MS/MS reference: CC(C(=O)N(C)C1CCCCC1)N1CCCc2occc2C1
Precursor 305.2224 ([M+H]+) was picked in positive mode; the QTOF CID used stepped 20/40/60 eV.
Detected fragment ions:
strong (>30%): 164.108 [C10H14NO+] 305.223 [C18H29N2O2+]
medium (5-30%): 77.039 [C6H5+] 91.055 [C7H7+] 95.050 [C6H7O+] 121.066 [C8H9O+] 123.081 [C8H11O+] 140.144 [C9H18N+]
weak (<5%): 93.071 [C7H9+] 112.113 [C7H14N+] 136.113 [C9H14N+] 168.139 [C10H18NO+]
